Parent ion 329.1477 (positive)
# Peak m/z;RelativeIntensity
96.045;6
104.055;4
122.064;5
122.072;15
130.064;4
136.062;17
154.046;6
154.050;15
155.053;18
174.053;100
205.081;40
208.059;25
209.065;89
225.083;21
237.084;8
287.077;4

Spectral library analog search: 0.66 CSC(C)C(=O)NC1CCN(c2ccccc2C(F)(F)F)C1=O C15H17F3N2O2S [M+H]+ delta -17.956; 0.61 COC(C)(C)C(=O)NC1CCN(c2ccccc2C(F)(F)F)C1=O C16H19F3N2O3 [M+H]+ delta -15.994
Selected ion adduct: [M+H]+
What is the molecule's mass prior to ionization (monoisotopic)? 328.1399
Formula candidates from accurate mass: C16H19F3N2O2 (+1.7 ppm), C13H20F4N2O3 (-1.8 ppm), C14H24N4OS2 (+3.9 ppm), C11H26ClN4O3P (-8.2 ppm), C14H18F6N2 (+9.2 ppm); 50 CHNOPSFCl formulas within 10 ppm
Neutral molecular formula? C16H19F3N2O2
Which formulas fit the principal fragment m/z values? 225.083 C11H11F2N2O+; 209.065 C11H9F2NO+; 174.053 C8H7F3N+; 155.053 C8H7F2N+; 136.062 C7H8N2O+
SMILES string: O=C1C(NC2CCOCC2)CCN1c1ccccc1C(F)(F)F
Instrument: Bruker timsTOF Pro 2
Collision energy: 40 eV
CCS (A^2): 242.0
